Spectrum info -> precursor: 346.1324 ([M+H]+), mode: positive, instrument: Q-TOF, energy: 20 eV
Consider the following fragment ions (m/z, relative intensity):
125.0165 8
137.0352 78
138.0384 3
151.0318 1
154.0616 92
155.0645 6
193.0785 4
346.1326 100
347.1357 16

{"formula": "C18H20ClN3O2", "smiles": "O=C(NC1CCCC(c2cccc(Cl)c2)C1)c1cc2n(n1)CCO2"}
